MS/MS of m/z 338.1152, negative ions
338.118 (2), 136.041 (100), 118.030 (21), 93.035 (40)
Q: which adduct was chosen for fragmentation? [M-H]-. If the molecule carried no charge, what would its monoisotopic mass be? 339.1219. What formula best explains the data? C18H17N3O4. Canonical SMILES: NC(=O)c1ccc(OCC(=O)N2c3ccccc3CC2C(N)=O)cc1. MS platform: Bruker timsTOF Pro 2. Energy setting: stepped 20/40/60 eV. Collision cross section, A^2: 183.7.
